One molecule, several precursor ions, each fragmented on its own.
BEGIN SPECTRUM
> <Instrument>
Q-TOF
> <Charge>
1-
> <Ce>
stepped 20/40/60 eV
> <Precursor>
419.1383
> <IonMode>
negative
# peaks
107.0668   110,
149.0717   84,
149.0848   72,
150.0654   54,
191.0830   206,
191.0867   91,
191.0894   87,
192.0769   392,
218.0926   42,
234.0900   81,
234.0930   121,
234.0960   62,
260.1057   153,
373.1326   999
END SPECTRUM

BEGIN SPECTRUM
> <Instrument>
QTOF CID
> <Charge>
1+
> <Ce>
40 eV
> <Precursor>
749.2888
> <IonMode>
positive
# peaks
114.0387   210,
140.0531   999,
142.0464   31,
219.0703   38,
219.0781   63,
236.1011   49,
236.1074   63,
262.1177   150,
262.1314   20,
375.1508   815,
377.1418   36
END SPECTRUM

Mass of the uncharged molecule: 374.1401 from 419.1383 as [M+HCOO]-; 374.1408 from 749.2888 as [2M+H]+.
Question: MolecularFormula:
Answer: C18H22N4O3S
Question: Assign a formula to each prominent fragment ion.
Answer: from the [M+HCOO]- precursor, 373.1326 C18H21N4O3S-; 260.1057 C13H14N3O3-; 192.0769 C9H10N3O2-; 191.0830 C10H11N2O2-; 149.0717 C8H9N2O-
Question: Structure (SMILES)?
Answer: CC(=O)Nc1cc(NC(C)=O)cc(C(=O)NC(C)c2sc(C)nc2C)c1
